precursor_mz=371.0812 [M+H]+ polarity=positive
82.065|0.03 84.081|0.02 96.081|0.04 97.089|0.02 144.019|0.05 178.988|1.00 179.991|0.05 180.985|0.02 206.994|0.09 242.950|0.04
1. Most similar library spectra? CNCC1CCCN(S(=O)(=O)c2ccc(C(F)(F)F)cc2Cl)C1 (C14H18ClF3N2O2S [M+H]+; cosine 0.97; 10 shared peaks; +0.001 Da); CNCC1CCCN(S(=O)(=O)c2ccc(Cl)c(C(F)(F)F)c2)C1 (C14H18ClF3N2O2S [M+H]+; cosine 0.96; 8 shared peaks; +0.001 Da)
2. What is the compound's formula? C14H18ClF3N2O2S
3. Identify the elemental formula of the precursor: C14H19ClF3N2O2S+
4. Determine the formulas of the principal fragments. 242.950 C7H3ClF3O2S+, 178.988 C7H3ClF3+, 96.081 C6H10N+, 82.065 C5H8N+
5. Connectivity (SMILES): CNCC1CCN(S(=O)(=O)c2ccc(Cl)c(C(F)(F)F)c2)CC1
6. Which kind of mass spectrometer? Bruker timsTOF Pro 2
7. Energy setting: 60 eV
8. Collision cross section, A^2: 181.0
